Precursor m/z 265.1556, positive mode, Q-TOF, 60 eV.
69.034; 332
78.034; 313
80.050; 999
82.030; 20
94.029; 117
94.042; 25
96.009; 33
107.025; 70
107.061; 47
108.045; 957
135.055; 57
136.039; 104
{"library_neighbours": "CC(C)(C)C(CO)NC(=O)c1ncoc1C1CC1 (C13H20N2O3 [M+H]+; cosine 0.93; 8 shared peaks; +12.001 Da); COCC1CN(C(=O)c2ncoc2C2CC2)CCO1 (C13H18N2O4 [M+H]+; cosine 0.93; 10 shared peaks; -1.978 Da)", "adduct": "[M+H]+", "formula": "C14H20N2O3", "fragments": "136.039 C7H6NO2+, 135.055 C7H7N2O+, 108.045 C6H6NO+, 107.025 C5H3N2O+, 94.029 C5H4NO+, 80.050 C5H6N+, 78.034 C5H4N+, 69.034 C4H5O+", "smiles": "CC(C)C1CN(C(=O)c2ncoc2C2CC2)CCO1"}
